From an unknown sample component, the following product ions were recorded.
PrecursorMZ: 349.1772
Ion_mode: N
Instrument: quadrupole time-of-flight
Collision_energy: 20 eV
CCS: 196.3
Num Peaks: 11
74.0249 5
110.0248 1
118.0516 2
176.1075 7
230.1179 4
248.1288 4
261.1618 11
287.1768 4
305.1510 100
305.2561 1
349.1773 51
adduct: [M-H]-
formula: C18H26N2O5
smiles: CC(NC(=O)c1ccc(C(C)(C)C)cc1)C(=O)NC(C(=O)O)C(C)O
